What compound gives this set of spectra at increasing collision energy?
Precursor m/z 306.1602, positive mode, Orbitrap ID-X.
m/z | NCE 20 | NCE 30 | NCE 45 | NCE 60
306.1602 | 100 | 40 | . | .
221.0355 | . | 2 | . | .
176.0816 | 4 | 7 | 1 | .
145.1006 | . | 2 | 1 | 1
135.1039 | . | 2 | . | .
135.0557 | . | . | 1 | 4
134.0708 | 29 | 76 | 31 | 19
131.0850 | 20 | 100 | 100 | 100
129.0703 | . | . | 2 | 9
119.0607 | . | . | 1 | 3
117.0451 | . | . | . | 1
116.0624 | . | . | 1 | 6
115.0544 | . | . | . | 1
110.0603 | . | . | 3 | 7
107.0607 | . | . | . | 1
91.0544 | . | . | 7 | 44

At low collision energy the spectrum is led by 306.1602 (C19H20N3O+); at high energy, 131.0850 (C10H11+) takes over.
{"adduct": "[M+H]+", "formula": "C19H19N3O", "smiles": "Cc1cccnc1-c1noc(CC2CCCc3ccccc32)n1"}
